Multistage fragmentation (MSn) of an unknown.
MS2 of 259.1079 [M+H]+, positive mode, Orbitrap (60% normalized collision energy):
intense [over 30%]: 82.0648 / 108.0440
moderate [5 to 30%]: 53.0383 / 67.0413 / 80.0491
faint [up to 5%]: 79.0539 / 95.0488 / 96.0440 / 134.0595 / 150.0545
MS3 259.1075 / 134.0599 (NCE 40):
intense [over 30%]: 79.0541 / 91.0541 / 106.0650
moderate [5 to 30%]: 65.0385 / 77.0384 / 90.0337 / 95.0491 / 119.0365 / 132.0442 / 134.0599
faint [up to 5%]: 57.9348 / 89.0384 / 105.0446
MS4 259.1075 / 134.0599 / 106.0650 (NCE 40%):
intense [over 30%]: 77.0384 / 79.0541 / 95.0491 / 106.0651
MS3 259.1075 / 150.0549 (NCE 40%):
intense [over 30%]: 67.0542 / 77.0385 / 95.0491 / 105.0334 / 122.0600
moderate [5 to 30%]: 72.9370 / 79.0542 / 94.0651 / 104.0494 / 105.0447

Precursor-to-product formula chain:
C14H15N2O3+, minus C6H7NO2 gives C8H8NO+, minus CO gives C7H8N+
C14H15N2O3+, minus C6H7NO gives C8H8NO2+
{"formula": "C14H14N2O3", "smiles": "Cc1cc(NC(=O)c2cccn2C)ccc1C(=O)O"}
